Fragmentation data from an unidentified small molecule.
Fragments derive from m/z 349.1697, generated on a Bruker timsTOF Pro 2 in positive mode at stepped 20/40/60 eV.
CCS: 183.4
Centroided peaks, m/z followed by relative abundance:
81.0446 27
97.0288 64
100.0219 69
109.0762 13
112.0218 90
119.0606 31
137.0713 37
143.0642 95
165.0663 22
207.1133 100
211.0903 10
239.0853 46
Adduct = [M+H]+
Neutral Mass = 348.1620
Formula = C17H24N4O2S
Smiles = Cc1csc(CN(C)C(=O)C2CCOC2c2cnn(C(C)C)c2)n1
